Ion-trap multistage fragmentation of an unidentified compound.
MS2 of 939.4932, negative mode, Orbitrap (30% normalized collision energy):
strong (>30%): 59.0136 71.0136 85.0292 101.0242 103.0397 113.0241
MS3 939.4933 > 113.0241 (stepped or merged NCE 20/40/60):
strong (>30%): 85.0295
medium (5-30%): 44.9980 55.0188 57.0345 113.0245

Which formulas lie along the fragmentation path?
C48H75O18- -(C43H70O15)-> C5H5O3-
1. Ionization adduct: [M-H]-
2. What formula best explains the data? C48H76O18
3. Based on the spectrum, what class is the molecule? Prenol lipids / Terpene glycosides
4. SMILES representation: CC1CCC2(C(=O)O)CCC3(C(=O)O)C(=CCC4C5(C)CCC(OC6OC(CO)C(O)C(OC7OC(C)C(OC8OC(C)C(O)C(O)C8O)C(O)C7O)C6O)C(C)(C)C5CCC43C)C2C1C
